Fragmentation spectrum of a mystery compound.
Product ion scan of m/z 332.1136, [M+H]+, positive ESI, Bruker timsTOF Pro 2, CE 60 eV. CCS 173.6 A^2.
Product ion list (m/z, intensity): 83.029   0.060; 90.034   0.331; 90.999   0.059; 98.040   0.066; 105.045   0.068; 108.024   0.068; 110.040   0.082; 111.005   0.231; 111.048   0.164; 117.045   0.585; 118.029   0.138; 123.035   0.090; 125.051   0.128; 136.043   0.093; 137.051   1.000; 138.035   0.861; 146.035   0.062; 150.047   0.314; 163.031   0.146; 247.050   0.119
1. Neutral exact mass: 331.1056
2. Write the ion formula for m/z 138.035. C7H5FNO+
3. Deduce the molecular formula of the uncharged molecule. C13H13F4N5O
4. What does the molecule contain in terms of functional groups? amide; benzene ring; trifluoromethyl; aryl fluoride
5. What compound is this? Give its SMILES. C(C)(C)n1nnnc1-c1ccc(NC(=O)CC(F)(F)F)cc1F
